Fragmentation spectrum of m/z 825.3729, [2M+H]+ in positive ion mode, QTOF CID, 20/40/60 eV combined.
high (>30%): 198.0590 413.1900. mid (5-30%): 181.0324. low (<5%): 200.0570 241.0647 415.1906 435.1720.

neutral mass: 412.1821
formula: C23H28N2O3S
precursor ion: C46H57N4O6S2+
fragments: 198.0590 C9H12NO2S+, 181.0324 C9H9O2S+
groups: sulfone; urea; benzene ring
smiles: O=C(NCC1CS(=O)(=O)c2ccccc21)NC1CCCC(c2ccccc2)CC1
